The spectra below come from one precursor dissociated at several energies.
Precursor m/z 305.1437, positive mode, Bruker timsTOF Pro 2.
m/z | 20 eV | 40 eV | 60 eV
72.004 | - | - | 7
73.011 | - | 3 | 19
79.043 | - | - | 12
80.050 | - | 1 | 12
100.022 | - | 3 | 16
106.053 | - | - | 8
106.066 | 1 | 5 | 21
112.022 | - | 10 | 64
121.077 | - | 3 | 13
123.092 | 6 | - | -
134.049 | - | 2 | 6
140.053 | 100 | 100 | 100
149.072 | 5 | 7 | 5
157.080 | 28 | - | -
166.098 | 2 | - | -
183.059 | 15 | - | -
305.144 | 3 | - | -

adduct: [M+H]+
fragments: 183.059 C8H11N2OS+, 157.080 C7H13N2S+, 140.053 C7H10NS+, 121.077 C7H9N2+, 112.022 C5H6NS+, 106.066 C7H8N+, 100.022 C4H6NS+, 80.050 C5H6N+
formula: C15H20N4OS
smiles: CCC(NC(=O)NC(C)c1ccncc1)c1nc(C)cs1
